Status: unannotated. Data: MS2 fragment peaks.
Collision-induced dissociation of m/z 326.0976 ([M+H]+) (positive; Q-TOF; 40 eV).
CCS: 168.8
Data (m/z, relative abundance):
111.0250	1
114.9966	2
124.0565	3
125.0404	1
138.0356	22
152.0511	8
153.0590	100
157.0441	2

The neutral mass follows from [M+H]+ as 326.0976 - 1.0073 = 325.0903 Da.
Considering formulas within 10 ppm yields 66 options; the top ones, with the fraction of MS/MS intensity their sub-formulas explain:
C14H16FN3O3S +2.1 ppm, 100%
C12H13F2N7S -5.5 ppm, 100%
C17H15N3O2S +5.6 ppm, 100%
While C14H16FN3O3S and C12H13F2N7S explain an equal share of the peaks, the assignment goes to C14H16FN3O3S (+2.1 ppm, RDBE 8).
Can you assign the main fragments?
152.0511 C8H7FNO+, loss of C6H10N2O2S
138.0356 C7H5FNO+, loss of C7H12N2O2S
124.0565 C7H7FN+, loss of C7H10N2O3S
Interpreted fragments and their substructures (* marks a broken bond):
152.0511 *N1CCOc2cc(F)ccc21
Formula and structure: C14H16FN3O3S; CC(C)n1cnc(S(=O)(=O)N2CCOc3cc(F)ccc32)c1
